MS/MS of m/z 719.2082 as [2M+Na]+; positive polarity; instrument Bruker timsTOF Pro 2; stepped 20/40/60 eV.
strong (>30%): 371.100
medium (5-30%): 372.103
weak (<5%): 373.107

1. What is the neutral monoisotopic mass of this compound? 348.1097
2. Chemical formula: C15H16F4N2O3
3. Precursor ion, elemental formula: C30H32F8N4NaO6+
4. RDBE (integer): 7
